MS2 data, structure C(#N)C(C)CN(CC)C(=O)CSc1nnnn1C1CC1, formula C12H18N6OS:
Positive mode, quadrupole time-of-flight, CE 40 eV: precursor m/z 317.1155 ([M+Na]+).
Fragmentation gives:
[108.0782] 5 [C5H11NNa+] / [122.0596] 4 [C7H8NO+] / [133.0679] 6 / [133.0740] 9 [C6H10N2Na+] / [135.0896] 100 [C6H12N2Na+] / [147.0951] 6 / [162.0743] 9 / [165.0185] 16 / [175.0821] 6 / [207.0513] 5
